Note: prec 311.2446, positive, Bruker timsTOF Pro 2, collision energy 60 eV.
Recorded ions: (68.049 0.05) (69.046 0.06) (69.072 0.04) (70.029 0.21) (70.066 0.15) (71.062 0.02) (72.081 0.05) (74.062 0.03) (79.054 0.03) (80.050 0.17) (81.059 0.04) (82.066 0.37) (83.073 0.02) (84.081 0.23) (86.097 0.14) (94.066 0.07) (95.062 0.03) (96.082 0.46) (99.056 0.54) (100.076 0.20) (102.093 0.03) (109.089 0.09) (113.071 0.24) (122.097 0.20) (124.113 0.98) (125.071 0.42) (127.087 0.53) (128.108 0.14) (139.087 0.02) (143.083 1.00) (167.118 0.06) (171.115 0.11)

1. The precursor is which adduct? [M+H]+
2. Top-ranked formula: C16H30N4O2
3. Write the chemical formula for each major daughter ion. 143.083 C6H11N2O2+, 124.113 C8H14N+, 99.056 C4H7N2O+
4. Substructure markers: 84.081 = tetrahydropyridinium (piperidine type)
5. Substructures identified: tertiary amine, urea, piperidine
6. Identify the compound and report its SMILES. C(=C)CN1CCC(NC(=O)NCCN2CCCOCC2)CC1
